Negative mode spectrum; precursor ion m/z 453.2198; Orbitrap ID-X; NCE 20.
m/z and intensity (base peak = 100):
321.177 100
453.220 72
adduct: [M-H]-
formula: C17H34N4O10
np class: Carbohydrates; Polyols; Amino cyclitols
smiles: C1(O)C(OC2C(O)C(N)CC(N)C2OC2OC(CN)C(O)C(O)C2N)OC(CO)C1O
name: ribostamycin
reported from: Streptomyces ribosidificus, Streptomyces fradiae
